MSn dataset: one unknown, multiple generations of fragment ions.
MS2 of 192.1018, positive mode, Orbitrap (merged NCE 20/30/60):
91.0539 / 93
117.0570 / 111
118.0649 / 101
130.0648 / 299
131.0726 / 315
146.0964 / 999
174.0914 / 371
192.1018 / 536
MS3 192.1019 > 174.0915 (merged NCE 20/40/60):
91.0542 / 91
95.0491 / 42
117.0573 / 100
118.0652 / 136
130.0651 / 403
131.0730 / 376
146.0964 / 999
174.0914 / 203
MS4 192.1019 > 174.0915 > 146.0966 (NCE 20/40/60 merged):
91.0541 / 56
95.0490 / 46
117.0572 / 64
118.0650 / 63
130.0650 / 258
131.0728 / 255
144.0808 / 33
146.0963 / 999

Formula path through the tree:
C11H14NO2+ -(H2O)-> C11H12NO+ -(CO)-> C10H12N+
Ionized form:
[M+H]+
Identify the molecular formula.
C11H13NO2
Which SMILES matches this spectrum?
CN1CC(C(=O)O)Cc2ccccc21
What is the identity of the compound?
1-methyl-1,2,3,4-tetrahydroquinoline-3-carboxylic acid
